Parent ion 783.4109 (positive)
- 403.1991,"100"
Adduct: [2M+Na]+
Formula: C23H28N2O3
Instrument: Bruker timsTOF Pro 2
Collision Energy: stepped 20/40/60 eV
Ccs: 278.1
